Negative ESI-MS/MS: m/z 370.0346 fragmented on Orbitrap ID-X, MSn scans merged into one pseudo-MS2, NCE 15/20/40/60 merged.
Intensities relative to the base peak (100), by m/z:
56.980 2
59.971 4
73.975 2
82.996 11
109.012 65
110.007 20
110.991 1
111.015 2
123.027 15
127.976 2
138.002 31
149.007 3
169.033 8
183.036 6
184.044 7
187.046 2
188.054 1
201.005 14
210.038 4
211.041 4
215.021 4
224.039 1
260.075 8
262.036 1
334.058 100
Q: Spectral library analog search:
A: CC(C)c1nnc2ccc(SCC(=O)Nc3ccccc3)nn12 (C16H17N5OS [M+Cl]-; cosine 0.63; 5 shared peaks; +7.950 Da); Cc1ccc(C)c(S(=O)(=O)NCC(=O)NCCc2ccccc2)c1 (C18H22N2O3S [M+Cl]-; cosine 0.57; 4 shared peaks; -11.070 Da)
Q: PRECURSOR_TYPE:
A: [M+Cl]-
Q: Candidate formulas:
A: C8H10F5N5O4 (-0.3 ppm), C16H17NO3S2 (+0.6 ppm), C10H18N5O2PS2 (+3.7 ppm); 43 CHNOPSFCl formulas within 5 ppm
Q: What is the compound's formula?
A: C16H17NO3S2
Q: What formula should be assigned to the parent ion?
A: C16H17ClNO3S2-
Q: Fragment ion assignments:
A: 334.058 C16H16NO3S2-, 184.044 C8H10NO2S-, 183.036 C8H9NO2S-, 169.033 C8H9O2S-, 138.002 C6H4NOS-, 123.027 C7H7S-, 110.007 C5H4NS-, 109.012 C6H5S-
Q: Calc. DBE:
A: 9
Q: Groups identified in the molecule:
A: ester; amide; thioether; benzene ring; thiophene
Q: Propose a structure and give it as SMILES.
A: CCOC(=O)c1sc(NC(=O)CSc2ccccc2)cc1C
